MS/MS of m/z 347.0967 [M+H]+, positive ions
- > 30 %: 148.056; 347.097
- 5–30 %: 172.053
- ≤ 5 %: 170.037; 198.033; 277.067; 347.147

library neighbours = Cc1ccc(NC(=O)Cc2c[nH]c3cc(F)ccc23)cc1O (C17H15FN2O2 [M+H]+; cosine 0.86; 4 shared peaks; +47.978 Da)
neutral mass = 346.0884
candidate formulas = C18H16ClFN2O2 (+2.9 ppm), C9H15FN10S2 (-3.6 ppm), C12H19N4O4PS (+8.6 ppm); 100 CHNOPSFCl formulas within 10 ppm
formula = C18H16ClFN2O2
fragments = 148.056 C9H7FN+
smiles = COc1ccc(N(C)C(=O)Cc2c[nH]c3cc(F)ccc23)cc1Cl
instrument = Bruker timsTOF Pro 2
collision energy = 20 eV
ccs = 184.0
